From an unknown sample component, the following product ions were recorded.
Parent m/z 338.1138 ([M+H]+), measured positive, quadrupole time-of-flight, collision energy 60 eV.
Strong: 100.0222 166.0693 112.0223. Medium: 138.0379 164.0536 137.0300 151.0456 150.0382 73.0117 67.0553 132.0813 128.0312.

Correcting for [M+H]+, the parent compound comes out at 338.1138 - 1.0073 = 337.1065 Da.
Filtering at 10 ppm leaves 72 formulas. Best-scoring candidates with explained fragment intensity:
C11H15N9O2S -1.2 ppm, 100%
C16H17F2N3OS +1.4 ppm, 100%
C10H19N5O6S +2.7 ppm, 100%
Fragment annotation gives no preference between C16H17F2N3OS and C11H15N9O2S; C16H17F2N3OS is the formula (+1.4 ppm, RDBE 9).
Assign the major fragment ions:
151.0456 C8H9NS+, loss of C8H9F2N2O
128.0312 C6H4F2N+, loss of C10H14N2OS
67.0553 C5H7+, loss of C11H11F2N3OS
Cleaved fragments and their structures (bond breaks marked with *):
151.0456 *c1csc(C2(*)CCCC2)n1
128.0312 *c1ccc(C(F)F)nc1
67.0553 *C1(*)CCCC1
Candidate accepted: Cc1csc(C2(NC(=O)c3ccc(C(F)F)nc3)CCCC2)n1, C16H17F2N3OS.
